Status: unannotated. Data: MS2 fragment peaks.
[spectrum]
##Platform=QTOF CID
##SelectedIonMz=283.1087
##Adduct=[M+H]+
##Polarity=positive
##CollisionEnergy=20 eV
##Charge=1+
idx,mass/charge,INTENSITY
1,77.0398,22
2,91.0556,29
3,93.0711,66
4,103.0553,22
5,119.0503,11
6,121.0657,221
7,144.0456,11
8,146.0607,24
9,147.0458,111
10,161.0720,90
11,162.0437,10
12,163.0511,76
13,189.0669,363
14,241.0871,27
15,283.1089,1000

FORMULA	C16H14N2O3
NAME	2-[3-(2-phenoxyethoxy)phenyl]-1,3,4-oxadiazole
SMILES	c1ccc(OCCOc2cccc(-c3nnco3)c2)cc1
